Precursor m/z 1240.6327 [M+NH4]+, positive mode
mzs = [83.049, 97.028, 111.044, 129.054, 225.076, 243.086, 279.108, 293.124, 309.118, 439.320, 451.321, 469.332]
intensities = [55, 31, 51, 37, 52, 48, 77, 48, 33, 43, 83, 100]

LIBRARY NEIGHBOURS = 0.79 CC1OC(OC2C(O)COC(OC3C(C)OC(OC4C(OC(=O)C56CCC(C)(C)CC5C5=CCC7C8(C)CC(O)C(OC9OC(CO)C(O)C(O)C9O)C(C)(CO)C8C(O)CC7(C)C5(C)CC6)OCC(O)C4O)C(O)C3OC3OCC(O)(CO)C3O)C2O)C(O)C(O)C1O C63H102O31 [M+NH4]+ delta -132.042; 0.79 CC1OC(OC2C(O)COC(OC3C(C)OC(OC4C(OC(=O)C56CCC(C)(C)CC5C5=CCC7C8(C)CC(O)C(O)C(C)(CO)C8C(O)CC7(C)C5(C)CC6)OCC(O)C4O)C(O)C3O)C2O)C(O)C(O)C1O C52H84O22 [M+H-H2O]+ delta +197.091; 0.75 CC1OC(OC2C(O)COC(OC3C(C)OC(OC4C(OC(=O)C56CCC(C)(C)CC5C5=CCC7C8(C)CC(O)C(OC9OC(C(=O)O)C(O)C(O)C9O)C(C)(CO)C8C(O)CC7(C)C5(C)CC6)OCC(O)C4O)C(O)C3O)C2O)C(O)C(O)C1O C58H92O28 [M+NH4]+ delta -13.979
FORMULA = C58H94O27
RDBE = 12
CLASS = Prenol lipids / Terpene glycosides
SMILES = O1C(C)C(O)C(O)C(O)C1OC1C(O)COC(OC2C(C)OC(OC3C(OC(=O)C45CCC(C)(C)CC4C4=CCC6C7(C)CC(O)C(OC8OC(CO)C(O)C(O)C8O)C(C)(CO)C7C(O)CC6(C)C4(C)CC5)OCC(O)C3O)C(O)C2O)C1O
NAME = Mi-saponin A
REPORTED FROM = Madhuca longifolia, Mimusops elengi, among others
INSTRUMENT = Orbitrap ID-X
COLLISION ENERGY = NCE 15/20/60 merged
